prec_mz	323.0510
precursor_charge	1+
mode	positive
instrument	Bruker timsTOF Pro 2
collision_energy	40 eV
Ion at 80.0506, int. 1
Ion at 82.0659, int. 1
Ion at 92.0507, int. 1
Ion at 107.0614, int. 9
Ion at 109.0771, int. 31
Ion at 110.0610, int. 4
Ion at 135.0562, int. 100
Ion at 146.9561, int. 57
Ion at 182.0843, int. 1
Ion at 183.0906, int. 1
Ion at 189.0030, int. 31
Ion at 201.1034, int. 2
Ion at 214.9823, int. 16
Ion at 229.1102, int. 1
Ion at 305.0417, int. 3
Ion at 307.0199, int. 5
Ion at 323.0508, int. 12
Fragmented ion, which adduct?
[M+H]+
Which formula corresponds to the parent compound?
C13H15BrN4O
Inferred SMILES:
Cc1ccncc1NC(=O)c1[nH]nc(C(C)C)c1Br
